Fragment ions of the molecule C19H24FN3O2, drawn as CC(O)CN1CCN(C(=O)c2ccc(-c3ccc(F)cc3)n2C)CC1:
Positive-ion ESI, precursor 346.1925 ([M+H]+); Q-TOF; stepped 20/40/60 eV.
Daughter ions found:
127.1234[5] "C7H15N2+"
133.0454[47]
147.0609[5]
174.0719[2] "C11H9FN+"
202.0670[100] "C12H9FNO+"
346.1931[12] "C19H25FN3O2+"
Collision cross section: 192.2
